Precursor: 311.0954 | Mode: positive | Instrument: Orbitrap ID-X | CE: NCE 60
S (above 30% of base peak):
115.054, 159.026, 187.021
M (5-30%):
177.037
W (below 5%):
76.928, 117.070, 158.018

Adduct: [M+H]+. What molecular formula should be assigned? C16H14N4OS. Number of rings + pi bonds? 12. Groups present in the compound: amide; benzene ring; thiophene. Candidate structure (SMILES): O=C(c1ccc(-c2ccsc2)cc1)N1CC(n2nccn2)C1.
